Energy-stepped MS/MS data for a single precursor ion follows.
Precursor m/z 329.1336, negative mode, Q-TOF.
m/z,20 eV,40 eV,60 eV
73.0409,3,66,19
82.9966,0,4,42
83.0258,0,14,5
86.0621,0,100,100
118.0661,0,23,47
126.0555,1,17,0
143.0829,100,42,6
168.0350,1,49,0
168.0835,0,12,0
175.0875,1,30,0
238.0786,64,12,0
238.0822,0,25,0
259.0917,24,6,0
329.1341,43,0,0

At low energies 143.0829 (C6H11N2O2-) dominates the spectrum; 86.0621 (C4H8NO-) does so at high energies.
Adduct: [M-H]-
Fragments: 259.0917 C14H15N2OS-, 238.0786 C11H14N2O2S-, 175.0875 C10H11N2O-, 168.0350 C7H8N2OS-, 143.0829 C6H11N2O2-, 126.0555 C6H8NO2-, 118.0661 C8H8N-, 86.0621 C4H8NO-
Formula: C18H22N2O2S
Smiles: C(CC)C(=O)NCC(=O)NC(Cc1ccccc1)c1cccs1
